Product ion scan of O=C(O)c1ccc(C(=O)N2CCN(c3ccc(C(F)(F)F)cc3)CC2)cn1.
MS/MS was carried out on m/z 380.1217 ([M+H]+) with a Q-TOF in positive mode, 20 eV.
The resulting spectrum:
over 30% at m/z 360.1162 [C18H16F2N3O3+].
5 to 30% at m/z 296.1197 [C17H15FN3O+] / 316.1262 / 334.1178 [C17H15F3N3O+] / 336.1322 [C17H17F3N3O+] / 362.1139 [C18H15F3N3O2+] / 380.1219 [C18H17F3N3O3+].
up to 5% at m/z 150.0189 [C7H4NO3+].
Ion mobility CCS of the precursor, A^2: 177.7
